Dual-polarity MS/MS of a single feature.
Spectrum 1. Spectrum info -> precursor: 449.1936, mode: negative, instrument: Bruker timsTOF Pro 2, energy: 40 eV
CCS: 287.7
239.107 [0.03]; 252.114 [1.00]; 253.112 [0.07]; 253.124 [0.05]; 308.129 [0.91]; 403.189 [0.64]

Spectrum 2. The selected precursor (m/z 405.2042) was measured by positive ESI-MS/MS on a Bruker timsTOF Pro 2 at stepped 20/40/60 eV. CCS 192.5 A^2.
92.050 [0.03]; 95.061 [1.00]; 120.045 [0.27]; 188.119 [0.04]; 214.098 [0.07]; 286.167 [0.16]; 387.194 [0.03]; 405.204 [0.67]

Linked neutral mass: 404.1954 from 449.1936 as [M+HCOO]-, 404.1969 from 405.2042 as [M+H]+
What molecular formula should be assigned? C22H24N6O2
Identify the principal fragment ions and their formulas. from the [M+H]+ precursor, 387.194 C22H23N6O+, 214.098 C12H12N3O+, 188.119 C11H14N3+, 120.045 C7H6NO+, 95.061 C5H7N2+
Deduced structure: Cc1ccc(NC(=O)c2ccc(NCc3nccn3C)cc2)cc1N1CCNC1=O
